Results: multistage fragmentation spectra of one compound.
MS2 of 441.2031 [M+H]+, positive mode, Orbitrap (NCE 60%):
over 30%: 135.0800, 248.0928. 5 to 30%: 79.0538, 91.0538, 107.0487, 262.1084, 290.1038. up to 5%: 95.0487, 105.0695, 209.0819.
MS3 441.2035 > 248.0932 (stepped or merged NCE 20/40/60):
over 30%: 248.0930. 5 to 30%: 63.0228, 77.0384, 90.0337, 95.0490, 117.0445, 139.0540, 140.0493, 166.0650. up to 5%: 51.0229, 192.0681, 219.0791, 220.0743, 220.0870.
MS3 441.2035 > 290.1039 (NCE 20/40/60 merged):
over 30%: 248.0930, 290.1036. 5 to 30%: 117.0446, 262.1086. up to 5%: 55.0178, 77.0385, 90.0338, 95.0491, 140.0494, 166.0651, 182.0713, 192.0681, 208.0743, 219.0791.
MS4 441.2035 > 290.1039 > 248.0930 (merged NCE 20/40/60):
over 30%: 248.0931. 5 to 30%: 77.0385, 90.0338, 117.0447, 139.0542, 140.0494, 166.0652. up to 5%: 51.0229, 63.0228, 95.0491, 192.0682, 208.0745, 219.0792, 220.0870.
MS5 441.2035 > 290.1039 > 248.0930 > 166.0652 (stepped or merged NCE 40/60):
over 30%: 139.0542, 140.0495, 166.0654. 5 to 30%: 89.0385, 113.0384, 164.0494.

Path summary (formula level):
C25H25N6O2+ -(C11H15NO2)-> C14H10N5+
C25H25N6O2+ -(C9H13NO)-> C16H12N5O+ -(C2H2O)-> C14H10N5+
{"formula": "C25H24N6O2", "smiles": "CCOc1cccc(CNC(=O)CCc2nnc3c4cc(-c5ccccc5)nn4ccn23)c1"}
